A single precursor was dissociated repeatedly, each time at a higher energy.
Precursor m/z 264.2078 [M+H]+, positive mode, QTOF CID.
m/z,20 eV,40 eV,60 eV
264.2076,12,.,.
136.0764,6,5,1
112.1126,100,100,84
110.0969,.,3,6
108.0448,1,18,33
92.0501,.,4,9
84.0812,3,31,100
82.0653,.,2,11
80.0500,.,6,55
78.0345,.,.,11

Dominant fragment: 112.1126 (C7H14N+) at low energy, 84.0812 (C5H10N+) at high energy.
What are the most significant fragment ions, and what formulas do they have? 112.1126 C7H14N+, 108.0448 C6H6NO+, 84.0812 C5H10N+, 82.0653 C5H8N+, 80.0500 C5H6N+, 78.0345 C5H4N+
Suggest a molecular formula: C15H25N3O
Resolved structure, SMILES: CCOc1ncccc1CNC1CCCN(CC)C1
